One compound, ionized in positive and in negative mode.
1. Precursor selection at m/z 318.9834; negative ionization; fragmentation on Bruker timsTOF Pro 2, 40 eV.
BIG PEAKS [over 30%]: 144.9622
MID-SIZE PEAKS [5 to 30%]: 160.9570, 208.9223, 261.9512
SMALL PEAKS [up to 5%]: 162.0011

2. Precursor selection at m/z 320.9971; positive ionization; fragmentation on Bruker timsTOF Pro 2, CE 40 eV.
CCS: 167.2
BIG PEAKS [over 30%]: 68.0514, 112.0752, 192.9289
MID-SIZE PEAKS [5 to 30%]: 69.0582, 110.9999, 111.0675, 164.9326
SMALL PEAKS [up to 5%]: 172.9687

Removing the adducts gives 319.9907 from 318.9834 as [M-H]-, 319.9898 from 320.9971 as [M+H]+.
{"formula": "C10H10Cl2N4O2S", "fragments": "from the [M-H]- precursor, 208.9223 C6H3Cl2O2S-; 144.9622 C6H3Cl2-", "smiles": "n1(C)nnnc1C(C)S(=O)(=O)c1ccc(Cl)c(Cl)c1", "name": "5-[1-(3,4-dichlorobenzenesulfonyl)ethyl]-1-methyl-1H-1,2,3,4-tetrazole"}
